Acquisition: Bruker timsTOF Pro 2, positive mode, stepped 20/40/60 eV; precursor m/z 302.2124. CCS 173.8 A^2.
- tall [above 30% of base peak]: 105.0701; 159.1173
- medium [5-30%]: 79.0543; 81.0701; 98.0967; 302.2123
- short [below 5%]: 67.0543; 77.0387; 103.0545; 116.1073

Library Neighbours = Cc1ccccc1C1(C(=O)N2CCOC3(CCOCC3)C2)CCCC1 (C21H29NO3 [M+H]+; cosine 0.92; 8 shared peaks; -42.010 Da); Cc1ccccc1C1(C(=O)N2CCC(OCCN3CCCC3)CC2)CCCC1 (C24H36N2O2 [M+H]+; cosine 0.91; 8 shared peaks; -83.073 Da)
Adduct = [M+H]+
Formula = C19H27NO2
Smiles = Cc1cccc(C2(C(=O)NC3CCC(CO)C3)CCCC2)c1
